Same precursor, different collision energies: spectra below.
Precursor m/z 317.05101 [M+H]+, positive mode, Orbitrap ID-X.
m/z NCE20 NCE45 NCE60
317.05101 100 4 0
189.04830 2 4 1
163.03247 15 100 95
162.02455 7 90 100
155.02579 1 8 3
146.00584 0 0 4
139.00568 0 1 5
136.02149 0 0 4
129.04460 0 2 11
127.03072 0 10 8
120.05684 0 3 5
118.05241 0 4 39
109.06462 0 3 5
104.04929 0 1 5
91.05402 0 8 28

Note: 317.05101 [C16H14ClN2OS+] is the top peak at low CE, replaced by 162.02455 [C8H6N2S+] once the energy is high.
Q: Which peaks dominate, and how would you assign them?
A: 163.03247 C8H7N2S+, 162.02455 C8H6N2S+, 129.04460 C8H5N2+, 127.03072 C7H8Cl+, 91.05402 C7H7+
Q: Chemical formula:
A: C16H13ClN2OS
Q: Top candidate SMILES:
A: Clc1ccc(OCCSc2ncnc3ccccc23)cc1
